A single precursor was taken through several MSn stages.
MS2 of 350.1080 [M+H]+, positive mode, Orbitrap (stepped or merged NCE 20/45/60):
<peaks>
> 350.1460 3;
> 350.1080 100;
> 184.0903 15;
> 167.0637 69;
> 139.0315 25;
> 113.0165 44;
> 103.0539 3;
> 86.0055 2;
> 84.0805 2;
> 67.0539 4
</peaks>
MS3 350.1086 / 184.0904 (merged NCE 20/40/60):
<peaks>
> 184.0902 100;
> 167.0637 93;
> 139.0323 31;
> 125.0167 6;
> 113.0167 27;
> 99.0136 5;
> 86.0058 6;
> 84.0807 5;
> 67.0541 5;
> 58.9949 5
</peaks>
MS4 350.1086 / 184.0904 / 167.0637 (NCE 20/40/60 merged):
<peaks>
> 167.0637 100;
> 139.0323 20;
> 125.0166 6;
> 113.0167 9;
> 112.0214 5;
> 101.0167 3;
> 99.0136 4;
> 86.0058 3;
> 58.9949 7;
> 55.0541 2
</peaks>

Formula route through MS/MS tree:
C17H21ClN3OS+, minus C9H7ClO gives C8H14N3S+, minus H3N gives C8H11N2S+
- Best-fit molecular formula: C17H20ClN3OS
- Give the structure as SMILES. O=C(CCc1cccc(Cl)c1)NCC1CCCN1c1nccs1
